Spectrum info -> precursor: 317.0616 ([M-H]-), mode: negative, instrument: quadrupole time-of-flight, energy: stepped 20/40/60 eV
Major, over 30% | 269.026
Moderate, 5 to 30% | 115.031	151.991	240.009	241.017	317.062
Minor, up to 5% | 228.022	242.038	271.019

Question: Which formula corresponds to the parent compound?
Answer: C15H12ClFN4O
Question: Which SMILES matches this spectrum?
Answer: CCn1nnc2cc(C(=O)Nc3cccc(Cl)c3F)ccc21
